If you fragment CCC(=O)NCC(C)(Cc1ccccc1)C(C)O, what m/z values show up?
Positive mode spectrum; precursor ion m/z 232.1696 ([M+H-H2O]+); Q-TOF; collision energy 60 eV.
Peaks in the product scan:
strong (>30%): 91.0553 115.0553
medium (5-30%): 117.0712 128.0631 129.0708
weak (<5%): 77.0396 105.0705 127.0547
